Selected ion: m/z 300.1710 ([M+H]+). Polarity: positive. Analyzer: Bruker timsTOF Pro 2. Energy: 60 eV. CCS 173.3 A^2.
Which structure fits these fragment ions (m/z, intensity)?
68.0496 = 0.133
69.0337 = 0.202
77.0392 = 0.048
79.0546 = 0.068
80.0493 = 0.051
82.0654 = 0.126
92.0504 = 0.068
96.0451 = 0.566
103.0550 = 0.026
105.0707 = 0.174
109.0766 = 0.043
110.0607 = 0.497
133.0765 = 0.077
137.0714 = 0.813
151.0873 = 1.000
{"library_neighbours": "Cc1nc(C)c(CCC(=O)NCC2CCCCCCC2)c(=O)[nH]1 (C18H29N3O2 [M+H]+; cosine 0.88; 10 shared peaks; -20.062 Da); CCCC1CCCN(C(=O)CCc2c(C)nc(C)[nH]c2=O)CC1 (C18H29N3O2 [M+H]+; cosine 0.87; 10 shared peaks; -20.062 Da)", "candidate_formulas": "C9H23ClFN7O (+0.2 ppm), C17H21N3O2 (+1.2 ppm), C14H25ClF3N (+3.2 ppm), C11H23F2N3O4 (-6.5 ppm); 22 CHNOPSFCl formulas within 10 ppm", "formula": "C17H21N3O2", "diagnostic_ions": "77.0392 = phenyl", "smiles": "Cc1nc(C)c(CCC(=O)NCCc2ccccc2)c(=O)[nH]1"}
